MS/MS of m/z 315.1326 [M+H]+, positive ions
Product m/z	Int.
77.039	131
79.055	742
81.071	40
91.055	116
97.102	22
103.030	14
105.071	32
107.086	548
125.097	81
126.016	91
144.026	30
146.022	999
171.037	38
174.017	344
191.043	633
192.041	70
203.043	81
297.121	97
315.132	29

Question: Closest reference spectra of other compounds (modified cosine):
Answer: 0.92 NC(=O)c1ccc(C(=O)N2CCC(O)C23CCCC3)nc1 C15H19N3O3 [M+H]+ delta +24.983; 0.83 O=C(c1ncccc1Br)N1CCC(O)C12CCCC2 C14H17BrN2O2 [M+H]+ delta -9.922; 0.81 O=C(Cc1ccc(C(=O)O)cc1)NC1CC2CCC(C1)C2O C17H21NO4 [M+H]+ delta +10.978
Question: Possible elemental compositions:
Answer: C13H22F3O3P (-1.7 ppm), C10H23FN4O2S2 (+2.2 ppm), C15H17F3N2O2 (+3.5 ppm), C8H20FN6O4P (-4.6 ppm), C14H19FN2O5 (-7.9 ppm); 47 CHNOPSFCl formulas within 10 ppm
Question: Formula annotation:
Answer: C15H17F3N2O2
Question: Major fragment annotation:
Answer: 297.121 C15H16F3N2O+, 203.043 C8H6F3N2O+, 191.043 C7H6F3N2O+, 174.017 C7H3F3NO+, 146.022 C6H3F3N+, 125.097 C8H13O+, 107.086 C8H11+, 81.071 C6H9+
Question: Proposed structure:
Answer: C1CC(O)C2(CCCC2)N1C(=O)c1ncccc1C(F)(F)F
Question: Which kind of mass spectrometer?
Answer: Bruker timsTOF Pro 2
Question: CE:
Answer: stepped 20/40/60 eV
